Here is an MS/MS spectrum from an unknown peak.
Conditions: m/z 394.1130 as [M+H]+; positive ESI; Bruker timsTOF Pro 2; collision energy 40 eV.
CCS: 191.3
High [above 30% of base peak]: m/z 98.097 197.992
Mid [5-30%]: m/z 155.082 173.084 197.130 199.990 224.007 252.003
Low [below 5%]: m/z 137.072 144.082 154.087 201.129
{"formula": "C18H24BrN3O2", "smiles": "C1C(N)CCN(C(=O)C2CC(=O)N(c3ccc(Br)c(C)c3)C2)C1C"}
